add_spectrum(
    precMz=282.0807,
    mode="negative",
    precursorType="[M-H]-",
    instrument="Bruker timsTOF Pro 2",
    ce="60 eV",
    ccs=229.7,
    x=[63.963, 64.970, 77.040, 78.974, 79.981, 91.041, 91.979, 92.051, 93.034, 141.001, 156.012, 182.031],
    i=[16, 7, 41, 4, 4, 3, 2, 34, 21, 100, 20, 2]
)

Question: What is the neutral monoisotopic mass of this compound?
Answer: 283.0878
Question: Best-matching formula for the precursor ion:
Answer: C13H16NO4S-
Question: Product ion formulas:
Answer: 141.001 C6H5O2S-, 92.051 C6H6N-, 77.040 C6H5-
Question: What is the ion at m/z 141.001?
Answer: C6H5O2S-
Question: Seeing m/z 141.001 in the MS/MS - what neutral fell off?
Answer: C7H11NO2
Question: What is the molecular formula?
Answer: C13H17NO4S
Question: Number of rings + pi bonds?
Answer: 6
Question: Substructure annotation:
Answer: carboxylic acid, sulfonamide, benzene ring, piperidine
Question: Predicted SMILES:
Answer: O=C(O)CC1CCCCN1S(=O)(=O)c1ccccc1
